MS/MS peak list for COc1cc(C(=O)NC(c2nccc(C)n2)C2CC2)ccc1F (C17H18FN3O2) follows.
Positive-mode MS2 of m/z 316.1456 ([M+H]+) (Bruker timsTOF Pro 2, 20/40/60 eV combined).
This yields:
147.093 [100] 132.069 [51] 153.036 [25] 145.077 [16] 131.061 [11] 316.147 [10] 125.040 [8] 95.029 [5] 110.017 [3] 77.039 [3]
